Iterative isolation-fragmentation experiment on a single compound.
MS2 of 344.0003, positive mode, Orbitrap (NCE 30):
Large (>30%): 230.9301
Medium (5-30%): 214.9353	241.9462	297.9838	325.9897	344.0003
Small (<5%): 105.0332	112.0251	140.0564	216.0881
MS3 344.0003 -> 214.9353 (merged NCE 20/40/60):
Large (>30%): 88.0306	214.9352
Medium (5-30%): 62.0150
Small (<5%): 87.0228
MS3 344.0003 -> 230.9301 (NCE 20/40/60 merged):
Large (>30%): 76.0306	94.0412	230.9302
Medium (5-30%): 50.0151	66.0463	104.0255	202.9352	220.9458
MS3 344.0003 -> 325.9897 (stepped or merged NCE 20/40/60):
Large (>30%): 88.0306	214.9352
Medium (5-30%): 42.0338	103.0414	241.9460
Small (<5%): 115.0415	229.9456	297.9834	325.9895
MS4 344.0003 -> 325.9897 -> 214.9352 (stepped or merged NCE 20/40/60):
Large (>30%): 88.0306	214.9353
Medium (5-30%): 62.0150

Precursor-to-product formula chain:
C10H11IN5O+ -(C3H7N5O)-> C7H4I+
C10H11IN5O+ -(C3H7N5)-> C7H4IO+
C10H11IN5O+ -(H2O)-> C10H9IN5+ -(C3H5N5)-> C7H4I+
Question: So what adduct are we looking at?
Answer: [M+H]+
Question: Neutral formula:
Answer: C10H10IN5O
Question: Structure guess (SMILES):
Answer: CCn1nnc(NC(=O)c2ccccc2I)n1
Question: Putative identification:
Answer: N-(2-ethyl-2H-tetrazol-5-yl)-2-iodobenzamide
